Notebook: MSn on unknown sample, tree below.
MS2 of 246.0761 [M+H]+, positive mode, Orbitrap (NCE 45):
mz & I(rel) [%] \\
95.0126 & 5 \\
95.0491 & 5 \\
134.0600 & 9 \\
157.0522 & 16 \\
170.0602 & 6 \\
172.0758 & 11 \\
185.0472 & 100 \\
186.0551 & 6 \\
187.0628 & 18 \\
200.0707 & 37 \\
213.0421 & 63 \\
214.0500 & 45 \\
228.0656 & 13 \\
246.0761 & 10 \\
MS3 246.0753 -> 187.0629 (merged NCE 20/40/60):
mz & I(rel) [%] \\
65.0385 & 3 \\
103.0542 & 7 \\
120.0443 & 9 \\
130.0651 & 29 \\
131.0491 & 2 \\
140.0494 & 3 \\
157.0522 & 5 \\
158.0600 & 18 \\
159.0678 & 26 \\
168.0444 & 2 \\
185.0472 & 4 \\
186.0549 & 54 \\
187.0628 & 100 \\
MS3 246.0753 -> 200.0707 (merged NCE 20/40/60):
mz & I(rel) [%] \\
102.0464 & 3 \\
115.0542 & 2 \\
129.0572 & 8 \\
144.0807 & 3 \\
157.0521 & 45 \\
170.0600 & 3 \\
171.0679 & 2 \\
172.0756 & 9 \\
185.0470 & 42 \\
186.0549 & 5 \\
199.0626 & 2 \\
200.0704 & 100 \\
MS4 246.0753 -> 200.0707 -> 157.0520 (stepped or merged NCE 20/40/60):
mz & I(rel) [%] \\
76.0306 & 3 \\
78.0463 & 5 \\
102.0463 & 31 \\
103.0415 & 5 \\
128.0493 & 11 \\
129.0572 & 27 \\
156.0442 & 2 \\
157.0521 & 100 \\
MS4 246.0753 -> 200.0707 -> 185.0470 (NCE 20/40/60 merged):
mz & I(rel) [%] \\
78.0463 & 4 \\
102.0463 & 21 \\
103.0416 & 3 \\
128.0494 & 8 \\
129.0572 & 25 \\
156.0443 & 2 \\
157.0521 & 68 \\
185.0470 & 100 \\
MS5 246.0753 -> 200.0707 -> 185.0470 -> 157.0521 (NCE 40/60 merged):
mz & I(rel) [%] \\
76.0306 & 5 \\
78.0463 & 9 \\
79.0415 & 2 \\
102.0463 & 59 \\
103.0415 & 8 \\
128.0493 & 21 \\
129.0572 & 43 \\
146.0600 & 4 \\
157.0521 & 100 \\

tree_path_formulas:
C13H12NO4+ -(C2H3O2)-> C11H9NO2+
C13H12NO4+ -(CH2O2)-> C12H10NO2+ -(C2H3O)-> C10H7NO+
C13H12NO4+ -(CH2O2)-> C12H10NO2+ -(CH3)-> C11H7NO2+ -(CO)-> C10H7NO+
Question: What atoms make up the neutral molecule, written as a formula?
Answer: C13H11NO4
Question: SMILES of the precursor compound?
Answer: COc1ccccc1-n1cc(C(=O)O)ccc1=O
